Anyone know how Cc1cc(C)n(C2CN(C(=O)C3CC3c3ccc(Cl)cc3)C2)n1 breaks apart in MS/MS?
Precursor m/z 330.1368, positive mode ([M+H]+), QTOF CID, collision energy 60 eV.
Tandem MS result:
97.0762: 0.180 <C5H9N2+>,
109.0763: 0.144 <C6H9N2+>,
115.0546: 0.691 <C9H7+>,
116.0623: 0.631 <C9H8+>,
126.0464: 0.068 <C10H6+>,
135.0920: 0.072 <C8H11N2+>,
144.0575: 1.000,
161.0156: 0.055 <C10H6Cl+>
